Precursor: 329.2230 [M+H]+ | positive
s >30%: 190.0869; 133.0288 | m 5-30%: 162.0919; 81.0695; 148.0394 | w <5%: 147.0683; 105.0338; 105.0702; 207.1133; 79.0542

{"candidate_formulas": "C20H28N2O2 (+2.0 ppm), C10H29FN8OS (-3.6 ppm), C17H32N2O2S (-8.3 ppm); 19 CHNOPSFCl formulas within 10 ppm", "formula": "C20H28N2O2", "diagnostic_ions": "105.0338 = benzoyl", "rdbe": "8", "smiles": "CCN(C)C(=O)c1cccc(C(=O)N2CCCC2C2CCCC2)c1", "instrument": "Bruker timsTOF Pro 2", "collision_energy": "40 eV", "ccs": "189.0"}
